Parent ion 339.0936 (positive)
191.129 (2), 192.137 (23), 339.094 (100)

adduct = [M+H]+
candidate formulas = C14H18N4O2S2 (-2.3 ppm), C10H15FN4O8 (-3.2 ppm), C14H15F5N2S (-3.8 ppm), C11H20Cl2N6S (+4.7 ppm); 55 CHNOPSFCl formulas within 5 ppm
formula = C14H18N4O2S2
fragments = 192.137 C10H16N4+
groups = sulfonamide, pyrrolidine, thiophene, pyrimidine
smiles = Cc1nc(N2CCCC2)nc(C)c1NS(=O)(=O)c1cccs1
instrument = Orbitrap ID-X
collision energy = 20% (normalized)
